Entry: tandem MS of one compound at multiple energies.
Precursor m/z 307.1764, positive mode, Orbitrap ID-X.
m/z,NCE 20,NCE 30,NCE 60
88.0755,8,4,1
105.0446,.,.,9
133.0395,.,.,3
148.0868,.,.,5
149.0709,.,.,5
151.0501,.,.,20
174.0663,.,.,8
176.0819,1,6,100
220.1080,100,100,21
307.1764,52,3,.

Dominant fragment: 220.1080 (C11H14N3O2+) at low energy, 176.0819 (C9H10N3O+) at high energy.
So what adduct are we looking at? [M+H]+
Formula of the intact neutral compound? C15H22N4O3
SMILES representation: Cc1nc(N2CCOCC2)ccc1NC(=O)N1CC(CO)C1
